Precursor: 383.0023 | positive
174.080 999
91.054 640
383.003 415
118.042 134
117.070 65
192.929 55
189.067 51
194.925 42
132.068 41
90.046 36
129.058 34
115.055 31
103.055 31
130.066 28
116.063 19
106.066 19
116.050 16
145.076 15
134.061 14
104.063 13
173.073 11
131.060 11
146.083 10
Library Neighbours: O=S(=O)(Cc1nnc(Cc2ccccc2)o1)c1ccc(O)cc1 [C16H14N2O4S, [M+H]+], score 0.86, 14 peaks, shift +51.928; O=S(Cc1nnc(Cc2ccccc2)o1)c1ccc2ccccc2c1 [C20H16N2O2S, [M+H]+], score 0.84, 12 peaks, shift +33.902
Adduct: [M+H]+
Candidate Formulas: C16H12Cl2N2O3S (+1.2 ppm), C13H11N4O4PS2 (-2.4 ppm), C11H8F2N2O9S (+8.3 ppm); 200 CHNOPSFCl formulas within 10 ppm
Formula: C16H12Cl2N2O3S
Fragments: 192.929 C6H3Cl2OS+; 174.080 C10H10N2O+; 132.068 C8H8N2+; 91.054 C7H7+; 90.046 C7H6+
Smiles: O=S(=O)(Cc1nnc(Cc2ccccc2)o1)c1ccc(Cl)c(Cl)c1
Name: 2-benzyl-5-[(3,4-dichlorobenzenesulfonyl)methyl]-1,3,4-oxadiazole
Instrument: Bruker timsTOF Pro 2
Collision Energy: stepped 20/40/60 eV
Ccs: 189.9
